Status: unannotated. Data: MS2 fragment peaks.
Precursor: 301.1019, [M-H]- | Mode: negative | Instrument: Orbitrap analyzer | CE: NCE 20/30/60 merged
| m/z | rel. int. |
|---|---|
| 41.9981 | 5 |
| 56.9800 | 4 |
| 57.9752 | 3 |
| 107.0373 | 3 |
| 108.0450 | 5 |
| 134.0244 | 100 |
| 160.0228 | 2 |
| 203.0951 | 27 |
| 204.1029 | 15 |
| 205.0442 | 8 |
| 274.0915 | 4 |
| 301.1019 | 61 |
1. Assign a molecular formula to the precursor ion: C16H17N2O2S-
2. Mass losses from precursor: CHN (hydrogen cyanide) to 274.0915
3. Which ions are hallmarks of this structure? 41.9981 = cyanate
4. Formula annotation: C16H18N2O2S
5. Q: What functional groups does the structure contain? amide; benzene ring; thiazole
6. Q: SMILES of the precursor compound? c1(OCc2cscn2)cccc(NC(=O)C2CCCC2)c1
